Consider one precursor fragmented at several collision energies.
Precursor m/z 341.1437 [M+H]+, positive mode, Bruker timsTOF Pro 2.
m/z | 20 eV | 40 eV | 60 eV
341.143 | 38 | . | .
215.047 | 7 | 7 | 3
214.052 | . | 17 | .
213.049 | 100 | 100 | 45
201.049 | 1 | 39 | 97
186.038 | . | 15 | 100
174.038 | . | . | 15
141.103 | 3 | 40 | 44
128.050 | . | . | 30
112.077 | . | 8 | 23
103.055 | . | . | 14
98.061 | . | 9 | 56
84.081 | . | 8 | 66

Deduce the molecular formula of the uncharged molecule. C18H20N4OS
Which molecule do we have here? 1-({6-phenylimidazo[2,1-b][1,3]thiazol-5-yl}methyl)piperidine-3-carboxamide
Propose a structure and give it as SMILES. NC(=O)C1CCCN(Cc2c(-c3ccccc3)nc3sccn23)C1
